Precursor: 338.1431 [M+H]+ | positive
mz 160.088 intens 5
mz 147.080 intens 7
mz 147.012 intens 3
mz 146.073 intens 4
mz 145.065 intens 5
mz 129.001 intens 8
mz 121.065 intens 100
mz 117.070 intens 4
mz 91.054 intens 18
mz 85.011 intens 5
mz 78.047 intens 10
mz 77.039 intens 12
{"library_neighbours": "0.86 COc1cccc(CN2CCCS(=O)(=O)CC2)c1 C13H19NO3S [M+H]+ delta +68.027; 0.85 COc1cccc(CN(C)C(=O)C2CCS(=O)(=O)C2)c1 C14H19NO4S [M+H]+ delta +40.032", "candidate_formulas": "C14H24FNO5S (-0.3 ppm), C7H19ClF3N9O (+1.5 ppm), C17H23NO4S (+3.1 ppm), C11H24N5O3PS (+6.2 ppm); 50 CHNOPSFCl formulas within 10 ppm", "formula": "C17H23NO4S", "fragments": "129.001 C5H5O2S+, 121.065 C8H9O+, 91.054 C7H7+, 78.047 C6H6+, 77.039 C6H5+", "smiles": "COc1ccc(CC2CCCN2C(=O)C2CCS(=O)(=O)C2)cc1", "instrument": "Bruker timsTOF Pro 2", "collision_energy": "60 eV", "ccs": "173.3"}
